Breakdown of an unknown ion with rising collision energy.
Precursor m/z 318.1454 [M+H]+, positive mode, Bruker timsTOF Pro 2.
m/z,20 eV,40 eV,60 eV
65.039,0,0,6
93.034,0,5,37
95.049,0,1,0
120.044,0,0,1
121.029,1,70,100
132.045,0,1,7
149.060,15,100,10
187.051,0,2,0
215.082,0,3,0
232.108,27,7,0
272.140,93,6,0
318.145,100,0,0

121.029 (C7H5O2+) becomes the base peak at high energy, while 318.145 (C16H20N3O4+) holds that role at low energy.
Note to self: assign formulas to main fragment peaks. 272.140 C15H18N3O2+; 232.108 C12H14N3O2+; 149.060 C9H9O2+; 121.029 C7H5O2+; 93.034 C6H5O+
Formula: C16H19N3O4
Structural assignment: CCOc1ccc(C(=O)Nc2cnn(C(C)(C)C(=O)O)c2)cc1
